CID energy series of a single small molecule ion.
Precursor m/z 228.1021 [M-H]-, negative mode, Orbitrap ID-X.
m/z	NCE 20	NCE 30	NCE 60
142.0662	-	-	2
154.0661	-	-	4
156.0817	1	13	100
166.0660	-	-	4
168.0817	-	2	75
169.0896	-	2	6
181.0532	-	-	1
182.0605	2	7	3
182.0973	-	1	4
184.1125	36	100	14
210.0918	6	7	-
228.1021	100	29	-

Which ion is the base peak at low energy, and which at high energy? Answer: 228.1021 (C14H14NO2-) and 156.0817 (C11H10N-), respectively.
{"fragments": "184.1125 C13H14N-, 168.0817 C12H10N-, 156.0817 C11H10N-", "formula": "C14H15NO2", "smiles": "O=C(O)CC1CCCc2c1[nH]c1ccccc21", "name": "2-(2,3,4,9-tetrahydro-1H-carbazol-1-yl)acetic acid"}
